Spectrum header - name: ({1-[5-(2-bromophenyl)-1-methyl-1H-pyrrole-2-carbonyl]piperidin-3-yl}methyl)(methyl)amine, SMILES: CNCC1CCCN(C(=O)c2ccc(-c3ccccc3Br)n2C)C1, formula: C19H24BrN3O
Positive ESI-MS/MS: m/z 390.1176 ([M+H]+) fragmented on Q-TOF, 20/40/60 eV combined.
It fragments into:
strong (>30%): 390.118 [C19H25BrN3O+] 261.987 [C12H9BrNO+]
medium (5-30%): 192.965 155.119 [C8H15N2O+]
weak (<5%): 155.073 [C11H9N+] 154.066 [C11H8N+] 96.081 [C6H10N+]
